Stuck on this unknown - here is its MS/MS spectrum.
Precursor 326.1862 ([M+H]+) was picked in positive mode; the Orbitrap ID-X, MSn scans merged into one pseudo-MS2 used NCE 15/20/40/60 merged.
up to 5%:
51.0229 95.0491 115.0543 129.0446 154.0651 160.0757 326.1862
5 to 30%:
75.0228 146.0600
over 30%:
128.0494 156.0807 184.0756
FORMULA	C19H23N3O2
NAME	N-methyl-1-[3-(quinolin-2-yl)propanoyl]piperidine-4-carboxamide
SMILES	CNC(=O)C1CCN(C(=O)CCc2ccc3ccccc3n2)CC1
